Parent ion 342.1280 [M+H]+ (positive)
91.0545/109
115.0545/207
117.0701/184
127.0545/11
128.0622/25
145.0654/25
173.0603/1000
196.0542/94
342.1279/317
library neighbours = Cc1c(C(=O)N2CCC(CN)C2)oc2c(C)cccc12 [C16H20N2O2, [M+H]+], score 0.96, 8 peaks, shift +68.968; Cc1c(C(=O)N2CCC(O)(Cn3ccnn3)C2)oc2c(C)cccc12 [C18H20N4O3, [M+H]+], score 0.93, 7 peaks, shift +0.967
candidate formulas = C16H24NO3PS (-2.1 ppm), C18H19N3O2S (+2.7 ppm), C15H23N3O2S2 (-7.2 ppm), C14H23Cl2F2N3 (-8.8 ppm); 67 CHNOPSFCl formulas within 10 ppm
formula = C18H19N3O2S
smiles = Cc1c(C(=O)N2CCN(c3nccs3)CC2)oc2c(C)cccc12
instrument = Bruker timsTOF Pro 2
collision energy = stepped 20/40/60 eV
ccs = 184.4
